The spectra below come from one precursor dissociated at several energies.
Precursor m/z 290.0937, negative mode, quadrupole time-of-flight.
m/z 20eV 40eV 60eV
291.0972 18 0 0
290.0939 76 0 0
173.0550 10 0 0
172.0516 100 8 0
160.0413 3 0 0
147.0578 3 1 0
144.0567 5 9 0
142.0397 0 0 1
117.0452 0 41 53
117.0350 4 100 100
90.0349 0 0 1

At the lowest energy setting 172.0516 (C9H6N3O-) is the base peak; at the highest, 117.0350 (C8H5O-) is.
Q: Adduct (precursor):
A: [M-H]-
Q: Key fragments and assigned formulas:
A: 172.0516 C9H6N3O-, 117.0452 C7H5N2-, 117.0350 C8H5O-
Q: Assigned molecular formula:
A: C17H13N3O2
Q: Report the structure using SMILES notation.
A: O=C(NCc1nc2ccccc2[nH]1)c1cc2ccccc2o1
